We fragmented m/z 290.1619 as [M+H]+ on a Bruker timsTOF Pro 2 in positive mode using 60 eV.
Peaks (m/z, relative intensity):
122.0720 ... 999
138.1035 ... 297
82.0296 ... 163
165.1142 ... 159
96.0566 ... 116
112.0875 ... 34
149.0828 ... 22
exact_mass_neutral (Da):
289.1539
Which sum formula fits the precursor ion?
C14H20N5O2+
Which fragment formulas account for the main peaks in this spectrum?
165.1142 C8H13N4+, 138.1035 C7H12N3+, 122.0720 C6H8N3+, 96.0566 C4H6N3+, 82.0296 C4H4NO+
Fragment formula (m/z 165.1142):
C8H13N4+
What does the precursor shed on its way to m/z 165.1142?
C6H7NO2
Deduce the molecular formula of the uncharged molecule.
C14H19N5O2
Total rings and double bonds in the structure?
8
Predicted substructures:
amide
Deduced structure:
C(C)(C)c1nnc2n1CCN(C(=O)c1cc(C)no1)C2C
Identify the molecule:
3-methyl-5-[8-methyl-3-(propan-2-yl)-5H,6H,7H,8H-[1,2,4]triazolo[4,3-a]pyrazine-7-carbonyl]-1,2-oxazole
